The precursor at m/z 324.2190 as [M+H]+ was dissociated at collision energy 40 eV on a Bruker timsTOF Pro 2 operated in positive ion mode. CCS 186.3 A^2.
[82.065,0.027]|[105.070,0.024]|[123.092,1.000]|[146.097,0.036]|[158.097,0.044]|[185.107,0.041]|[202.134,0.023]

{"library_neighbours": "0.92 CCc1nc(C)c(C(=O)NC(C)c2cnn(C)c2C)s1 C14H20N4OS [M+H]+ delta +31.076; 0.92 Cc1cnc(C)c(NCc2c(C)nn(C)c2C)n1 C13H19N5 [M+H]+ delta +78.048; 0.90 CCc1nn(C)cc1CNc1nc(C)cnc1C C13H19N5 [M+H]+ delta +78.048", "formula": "C19H25N5", "fragments": "185.107 C12H13N2+, 123.092 C7H11N2+", "smiles": "Cc1ccc(C)c(-n2ncc(NC(C)c3cc(C)n(C)n3)c2C)c1"}
